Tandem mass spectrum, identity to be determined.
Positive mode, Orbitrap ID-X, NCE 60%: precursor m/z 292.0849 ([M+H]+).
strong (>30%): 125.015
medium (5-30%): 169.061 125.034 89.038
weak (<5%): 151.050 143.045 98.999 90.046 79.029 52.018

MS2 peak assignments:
125.034 C5H5N2O2+; 125.015 C7H6Cl+; 89.038 C7H5+
Identify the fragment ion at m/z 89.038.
C7H5+
Fragment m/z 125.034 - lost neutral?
C9H10ClN
Characteristic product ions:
125.015 = chlorobenzyl
Give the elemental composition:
C14H14ClN3O2
What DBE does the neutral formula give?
9
Anyone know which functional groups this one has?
amide, benzene ring, imidazole, aryl chloride
Output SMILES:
O=C(NCc1ccc(Cl)cc1)c1cn2c(n1)COCC2
